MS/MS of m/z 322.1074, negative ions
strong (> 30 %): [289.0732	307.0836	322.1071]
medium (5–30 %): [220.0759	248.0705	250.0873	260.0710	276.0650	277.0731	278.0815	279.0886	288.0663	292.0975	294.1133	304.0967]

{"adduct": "[M]-", "formula": "C19H16NO4+", "fragments": "307.0836 C18H13NO4-, 304.0967 C19H14NO3-, 289.0732 C18H11NO3-, 288.0663 C18H10NO3-, 279.0886 C17H13NO3-, 278.0815 C17H12NO3-, 277.0731 C17H11NO3-, 248.0705 C16H10NO2-", "class": "Protoberberine alkaloids and derivatives", "smiles": "COc1cc2c(cc1O)CC[n+]1cc3c4c(ccc3cc1-2)OCO4", "name": "Groenlandicine", "reported_from": "Coptis trifolia, Coptis japonica", "instrument": "Orbitrap ID-X", "collision_energy": "NCE 20/30/60 merged"}
